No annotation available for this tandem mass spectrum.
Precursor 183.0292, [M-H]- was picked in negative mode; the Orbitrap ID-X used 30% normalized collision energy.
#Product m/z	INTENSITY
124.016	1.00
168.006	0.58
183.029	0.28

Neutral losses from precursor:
CH3 (a methyl radical) to 168.006
Give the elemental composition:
C8H8O5
Top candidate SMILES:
COc1ccc(C(=O)O)c(O)c1O
Best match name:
2,3-Dihydroxy-4-methoxybenzoic acid
